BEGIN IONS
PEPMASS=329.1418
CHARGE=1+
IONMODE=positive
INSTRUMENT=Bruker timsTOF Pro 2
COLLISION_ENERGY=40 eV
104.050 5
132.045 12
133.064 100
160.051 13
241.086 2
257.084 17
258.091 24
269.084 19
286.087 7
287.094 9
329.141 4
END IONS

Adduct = [M+H]+
Formula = C17H17FN4O2
Name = N-(4-fluoro-2-propoxyphenyl)-1-methyl-1H-1,2,3-benzotriazole-5-carboxamide
Smiles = CCCOc1cc(F)ccc1NC(=O)c1ccc2c(c1)nnn2C
